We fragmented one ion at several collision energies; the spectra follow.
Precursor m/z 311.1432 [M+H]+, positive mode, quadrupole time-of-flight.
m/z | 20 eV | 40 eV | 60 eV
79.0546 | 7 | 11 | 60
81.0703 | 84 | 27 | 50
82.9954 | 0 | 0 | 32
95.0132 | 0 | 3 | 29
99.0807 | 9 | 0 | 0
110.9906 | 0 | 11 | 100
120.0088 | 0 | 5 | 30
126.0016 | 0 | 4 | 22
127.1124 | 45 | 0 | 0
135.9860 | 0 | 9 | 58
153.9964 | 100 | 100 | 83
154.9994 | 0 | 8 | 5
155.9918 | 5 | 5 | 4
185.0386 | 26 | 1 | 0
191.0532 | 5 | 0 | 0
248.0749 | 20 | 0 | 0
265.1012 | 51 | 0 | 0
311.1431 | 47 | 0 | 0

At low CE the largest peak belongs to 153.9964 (C6H4NO2S+); by high CE, 110.9906 (C5H3OS+) is largest.
Top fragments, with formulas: 265.1012 C13H17N2O2S+; 248.0749 C13H14NO2S+; 153.9964 C6H4NO2S+; 135.9860 C6H2NOS+; 127.1124 C8H15O+; 126.0016 C5H4NOS+; 110.9906 C5H3OS+; 82.9954 C4H3S+
What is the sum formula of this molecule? C15H22N2O3S
Any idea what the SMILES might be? C1(N(C)C(=O)c2cc(C(N)=O)cs2)CC(OCC)C1(C)C
Putative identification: N2-(3-ethoxy-2,2-dimethylcyclobutyl)-N2-methylthiophene-2,4-dicarboxamide
